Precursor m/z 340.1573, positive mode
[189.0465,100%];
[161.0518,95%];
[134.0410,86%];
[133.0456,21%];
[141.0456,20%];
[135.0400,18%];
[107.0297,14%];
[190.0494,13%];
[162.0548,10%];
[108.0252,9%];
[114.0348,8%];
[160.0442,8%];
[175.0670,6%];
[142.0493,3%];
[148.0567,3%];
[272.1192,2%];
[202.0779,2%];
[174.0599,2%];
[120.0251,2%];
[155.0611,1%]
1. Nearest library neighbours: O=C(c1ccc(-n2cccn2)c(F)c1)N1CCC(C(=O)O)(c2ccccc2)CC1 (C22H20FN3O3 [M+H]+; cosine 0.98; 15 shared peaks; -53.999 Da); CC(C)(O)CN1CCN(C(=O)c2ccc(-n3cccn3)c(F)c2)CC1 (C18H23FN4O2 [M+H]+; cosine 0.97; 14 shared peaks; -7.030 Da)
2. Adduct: [M+H]+
3. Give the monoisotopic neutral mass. 339.1495
4. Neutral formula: C18H18FN5O
5. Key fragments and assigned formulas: 189.0465 C10H6FN2O+; 161.0518 C9H6FN2+; 134.0410 C8H5FN+
6. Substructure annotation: amide; benzene ring; pyrrolidine; pyrazole; aryl fluoride
7. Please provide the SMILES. c1c(C(=O)N2CCCC2Cn2cccn2)ccc(-n2cccn2)c1F
8. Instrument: Bruker timsTOF Pro 2
9. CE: 60 eV
10. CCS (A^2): 182.0
